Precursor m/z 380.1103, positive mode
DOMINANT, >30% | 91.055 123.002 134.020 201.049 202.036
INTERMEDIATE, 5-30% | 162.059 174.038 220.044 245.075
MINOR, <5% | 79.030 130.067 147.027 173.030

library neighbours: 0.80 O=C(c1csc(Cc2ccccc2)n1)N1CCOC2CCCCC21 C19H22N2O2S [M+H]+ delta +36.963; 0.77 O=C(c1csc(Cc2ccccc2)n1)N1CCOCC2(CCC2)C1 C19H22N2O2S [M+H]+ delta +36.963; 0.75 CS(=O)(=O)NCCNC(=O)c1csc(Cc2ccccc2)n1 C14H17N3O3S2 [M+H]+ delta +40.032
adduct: [M+H]+
candidate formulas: C17H21N3O3S2 (+1.6 ppm), C12H28Cl2N3O2PS (+3.5 ppm), C10H15F6N7S (+4.3 ppm), C17H15F6NO2 (+6.1 ppm), C28H13NO (+8.7 ppm); 133 CHNOPSFCl formulas within 10 ppm
formula: C17H21N3O3S2
fragments: 201.049 C11H9N2S+; 123.002 C5H3N2S+; 91.055 C7H7+
diagnostic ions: 91.055 = benzyl/tropylium
groups: amide; sulfone; tertiary amine; benzene ring; thiazole
smiles: c1ccccc1Cc1nc(C(=O)NCCN2CCS(=O)(=O)CC2)cs1
instrument: Bruker timsTOF Pro 2
collision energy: 60 eV
ccs: 197.5
